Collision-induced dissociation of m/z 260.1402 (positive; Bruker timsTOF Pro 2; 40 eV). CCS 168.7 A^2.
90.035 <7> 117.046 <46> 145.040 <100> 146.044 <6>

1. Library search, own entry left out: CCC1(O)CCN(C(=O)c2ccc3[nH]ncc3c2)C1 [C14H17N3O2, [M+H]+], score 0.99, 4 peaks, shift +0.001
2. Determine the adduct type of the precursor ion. [M+H]+
3. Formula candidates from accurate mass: C9H20F3N3S (-0.3 ppm), C12H22NO3P (-3.1 ppm), C14H17N3O2 (+3.3 ppm), C11H21ClF3N (+5.6 ppm), C7H14FN9O (+9.2 ppm); 13 CHNOPSFCl formulas within 10 ppm
4. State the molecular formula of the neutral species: C14H17N3O2
5. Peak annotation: 145.040 C8H5N2O+; 117.046 C7H5N2+
6. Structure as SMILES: c1(C(=O)NCC(O)C2CCC2)cc2cccnc2[nH]1
